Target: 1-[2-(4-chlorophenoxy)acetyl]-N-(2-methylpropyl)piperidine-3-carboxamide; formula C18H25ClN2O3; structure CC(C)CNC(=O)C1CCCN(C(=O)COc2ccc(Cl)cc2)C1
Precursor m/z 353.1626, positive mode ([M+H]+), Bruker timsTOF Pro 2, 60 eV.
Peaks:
**INTENSE** 77.039	84.081	94.066	111.000	113.016	141.011
**MODERATE** 67.054	82.065	83.073	126.092	152.071
Collision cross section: 187.0
